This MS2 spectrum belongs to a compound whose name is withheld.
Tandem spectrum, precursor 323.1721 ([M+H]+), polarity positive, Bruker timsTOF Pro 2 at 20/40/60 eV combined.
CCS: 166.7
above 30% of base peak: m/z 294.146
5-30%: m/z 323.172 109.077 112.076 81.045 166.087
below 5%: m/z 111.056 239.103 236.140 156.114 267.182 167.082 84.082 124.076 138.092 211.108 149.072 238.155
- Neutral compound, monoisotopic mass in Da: 322.1641
- Any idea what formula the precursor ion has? C15H23N4O4+
- Top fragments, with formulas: 294.146 C14H20N3O4+, 112.076 C6H10NO+, 109.077 C6H9N2+
- m/z 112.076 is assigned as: C6H10NO+
- Loss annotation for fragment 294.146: CH3N
- Anyone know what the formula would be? C15H22N4O4
- How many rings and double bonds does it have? 7
- Substructures: amide; lactam
- Compound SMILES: CCc1noc(COC2CN(C(=O)C3(C)CCC(=O)NC3)C2)n1
